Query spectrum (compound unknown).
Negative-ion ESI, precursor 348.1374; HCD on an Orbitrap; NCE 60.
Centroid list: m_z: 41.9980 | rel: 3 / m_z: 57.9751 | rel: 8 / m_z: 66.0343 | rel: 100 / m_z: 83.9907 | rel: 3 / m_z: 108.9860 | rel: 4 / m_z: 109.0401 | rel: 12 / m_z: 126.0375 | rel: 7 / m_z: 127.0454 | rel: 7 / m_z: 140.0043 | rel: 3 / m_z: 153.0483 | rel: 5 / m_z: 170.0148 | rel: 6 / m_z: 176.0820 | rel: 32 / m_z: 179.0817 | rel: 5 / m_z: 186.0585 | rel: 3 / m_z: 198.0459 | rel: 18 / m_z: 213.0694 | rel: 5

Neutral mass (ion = [M-H]-): 348.1374 + 1.0073 = 349.1447 Da.
My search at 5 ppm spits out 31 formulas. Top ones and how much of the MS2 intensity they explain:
C10H20FN9O2S +0.6 ppm, 100%
C11H24N7O2PS -0.9 ppm, 100%
C12H24ClN7OS -1.4 ppm, 99%
C17H23N3O3S -3.8 ppm, 100%
C13H19N9OS +3.9 ppm, 83%
Equal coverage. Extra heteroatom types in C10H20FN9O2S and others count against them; C17H23N3O3S stands (-3.8 ppm, RDBE 8).
Peak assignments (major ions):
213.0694 C9H13N2O2S-, loss of C8H9NO
198.0459 C8H10N2O2S-, loss of C9H12NO
170.0148 C6H6N2O2S-, loss of C11H16NO
153.0483 C7H9N2S-, loss of C10H13NO3
66.0343 C4H4N-, loss of C13H18N2O3S
Observed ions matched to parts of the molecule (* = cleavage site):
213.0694 *Nc1nc(C(=O)OC)c(CC(C)C)s1
170.0148 *Cc1sc(N*)nc1C(=O)OC
153.0483 *Nc1nc(*)c(CC(C)C)s1
66.0343 *n1cccc1
Spectrum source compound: COC(=O)c1nc(NC(=O)CCCn2cccc2)sc1CC(C)C, C17H23N3O3S.
